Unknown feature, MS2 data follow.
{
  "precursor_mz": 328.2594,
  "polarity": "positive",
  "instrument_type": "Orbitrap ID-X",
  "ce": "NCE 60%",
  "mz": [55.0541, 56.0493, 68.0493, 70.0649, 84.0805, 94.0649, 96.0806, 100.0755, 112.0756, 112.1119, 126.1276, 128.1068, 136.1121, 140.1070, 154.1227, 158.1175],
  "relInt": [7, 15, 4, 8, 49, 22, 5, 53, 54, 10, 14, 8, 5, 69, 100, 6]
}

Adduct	[M+H]+
Formula	C17H33N3O3
Smiles	CC(C)N1CCC(C(=O)NCC(C)(O)CN2CCOCC2)CC1
